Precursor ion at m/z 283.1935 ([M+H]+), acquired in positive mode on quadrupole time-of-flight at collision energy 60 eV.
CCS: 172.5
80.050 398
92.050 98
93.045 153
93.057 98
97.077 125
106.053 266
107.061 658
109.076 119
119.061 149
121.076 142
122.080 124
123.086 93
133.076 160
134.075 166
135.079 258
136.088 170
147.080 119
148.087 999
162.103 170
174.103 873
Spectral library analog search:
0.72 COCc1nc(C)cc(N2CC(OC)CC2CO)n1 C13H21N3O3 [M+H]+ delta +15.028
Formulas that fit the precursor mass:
C11H24F2N4O2 (-1.8 ppm), C14H23FN4O (+2.2 ppm), C12H28FN2O2P (-3.6 ppm), C7H20F2N10 (+7.7 ppm); 11 CHNOPSFCl formulas within 10 ppm
Candidate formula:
C14H23FN4O
Which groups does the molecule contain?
methoxy; tertiary amine; piperazine; pyrimidine
Please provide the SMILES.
c1(C)cc(N2CCN(CCCF)CC2)nc(COC)n1
